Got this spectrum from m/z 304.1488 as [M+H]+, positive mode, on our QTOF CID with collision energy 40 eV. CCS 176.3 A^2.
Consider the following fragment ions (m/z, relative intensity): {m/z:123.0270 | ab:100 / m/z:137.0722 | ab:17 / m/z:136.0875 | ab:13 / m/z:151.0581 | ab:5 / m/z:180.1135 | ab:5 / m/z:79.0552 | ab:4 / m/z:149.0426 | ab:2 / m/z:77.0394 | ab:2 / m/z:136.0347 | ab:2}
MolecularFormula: C16H21N3OS. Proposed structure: CCCc1cc(C(=O)NCCSc2ccc(C)cc2)[nH]n1.
